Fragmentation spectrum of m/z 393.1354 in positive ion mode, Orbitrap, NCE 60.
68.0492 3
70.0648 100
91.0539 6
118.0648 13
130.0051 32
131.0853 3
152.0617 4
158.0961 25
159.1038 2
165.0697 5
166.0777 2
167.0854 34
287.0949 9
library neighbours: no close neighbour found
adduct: [M+H]+
formula: C23H21ClN2O2
fragments: 167.0854 C13H11+; 158.0961 C11H12N+; 130.0051 C5H5ClNO+; 118.0648 C8H8N+; 70.0648 C4H8N+
smiles: O=C(C(c1ccccc1)c1ccccc1)N1CCC(Oc2ccncc2Cl)C1
